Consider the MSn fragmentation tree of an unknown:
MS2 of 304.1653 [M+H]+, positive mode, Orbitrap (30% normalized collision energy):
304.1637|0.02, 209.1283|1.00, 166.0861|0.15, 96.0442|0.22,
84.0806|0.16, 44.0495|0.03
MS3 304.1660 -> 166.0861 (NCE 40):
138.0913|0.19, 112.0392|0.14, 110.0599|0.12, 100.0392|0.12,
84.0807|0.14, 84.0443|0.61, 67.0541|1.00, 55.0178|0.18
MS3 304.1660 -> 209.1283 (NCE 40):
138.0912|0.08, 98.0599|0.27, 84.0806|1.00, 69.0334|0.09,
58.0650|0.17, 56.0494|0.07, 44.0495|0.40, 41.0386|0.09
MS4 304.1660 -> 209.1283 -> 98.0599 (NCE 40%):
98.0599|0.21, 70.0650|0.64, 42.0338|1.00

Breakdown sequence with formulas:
C16H22N3O3+ -(C7H10N2O)-> C9H12NO2+
C16H22N3O3+ -(C5H5NO)-> C11H17N2O2+ -(C6H9NO)-> C5H8NO+
FORMULA	C16H21N3O3
SMILES	CN1CC(C(=O)N2CCC(Oc3ccccn3)CC2)CC1=O
